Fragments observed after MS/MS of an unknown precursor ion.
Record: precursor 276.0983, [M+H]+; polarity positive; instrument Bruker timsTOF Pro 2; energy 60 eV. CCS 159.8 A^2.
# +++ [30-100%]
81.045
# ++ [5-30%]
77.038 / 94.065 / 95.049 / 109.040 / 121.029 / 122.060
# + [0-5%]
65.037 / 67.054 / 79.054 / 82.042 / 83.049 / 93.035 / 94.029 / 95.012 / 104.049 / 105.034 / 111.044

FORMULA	C13H13N3O4
SMILES	O=C(O)C1c2ccoc2CCN1C(=O)Cc1ccn[nH]1
NAME	5-[2-(1H-pyrazol-5-yl)acetyl]-4H,5H,6H,7H-furo[3,2-c]pyridine-4-carboxylic acid
